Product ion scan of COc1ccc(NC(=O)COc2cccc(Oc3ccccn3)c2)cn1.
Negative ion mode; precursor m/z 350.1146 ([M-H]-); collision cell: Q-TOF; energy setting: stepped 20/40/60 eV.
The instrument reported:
Big peaks [> 30 %]: 186.056, 94.030, 292.110, 350.115, 277.086 | Mid-size peaks [5–30 %]: 142.066 | Small peaks [≤ 5 %]: 91.019, 109.017, 144.045, 108.033, 226.050, 135.020
CCS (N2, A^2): 179.3
